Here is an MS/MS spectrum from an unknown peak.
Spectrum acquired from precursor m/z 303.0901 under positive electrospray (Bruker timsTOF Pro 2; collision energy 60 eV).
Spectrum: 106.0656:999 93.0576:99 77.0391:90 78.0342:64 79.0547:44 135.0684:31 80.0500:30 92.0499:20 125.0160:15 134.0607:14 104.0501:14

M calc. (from [M+H]+): 303.0901 - 1.0073 = 302.0828 Da
Of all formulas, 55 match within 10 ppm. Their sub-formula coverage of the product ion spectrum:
C16H15ClN2O2 +2.0 ppm, 100%
C11H16Cl2N6 +4.9 ppm, 100%
C10H10N10S +5.8 ppm, 100%
Spectrum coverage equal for C16H15ClN2O2 and C11H16Cl2N6. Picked C16H15ClN2O2, +2.0 ppm, RDBE 10.
Working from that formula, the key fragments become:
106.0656 C7H8N+, loss of C9H8ClNO2
93.0576 C6H7N+, loss of C10H9ClNO2
78.0342 C5H4N+, loss of C11H12ClNO2
77.0391 C6H5+, loss of C10H11ClN2O2; phenyl
Rough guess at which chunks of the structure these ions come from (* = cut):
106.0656 *CCc1ccncc1
93.0576 *Cc1ccncc1
78.0342 *c1ccncc1
Assigned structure Clc1cc2c(c(NC(=O)CCc3ccncc3)c1)OCC2; molecular formula C16H15ClN2O2.
Similar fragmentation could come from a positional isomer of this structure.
